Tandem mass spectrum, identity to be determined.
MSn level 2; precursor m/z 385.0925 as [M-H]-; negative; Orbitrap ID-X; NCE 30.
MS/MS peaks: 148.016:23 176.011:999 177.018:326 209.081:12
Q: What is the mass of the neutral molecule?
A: 386.1002
Q: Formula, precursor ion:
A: C20H17O8-
Q: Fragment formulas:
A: 177.018 C9H5O4-; 176.011 C9H4O4-
Q: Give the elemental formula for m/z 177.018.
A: C9H5O4-
Q: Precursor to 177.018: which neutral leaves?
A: C11H12O4
Q: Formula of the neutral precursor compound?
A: C20H18O8
Q: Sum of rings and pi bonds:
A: 12
Q: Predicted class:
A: Lignans, neolignans and related compounds / Coumarinolignans
Q: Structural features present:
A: phenol, alcohol, methoxy, benzene ring
Q: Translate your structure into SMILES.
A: COc1cc(C2Oc3cc4oc(=O)ccc4cc3OC2CO)cc(OC)c1O
Q: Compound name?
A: Moluccanin
Q: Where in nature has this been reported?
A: Aleurites moluccanus
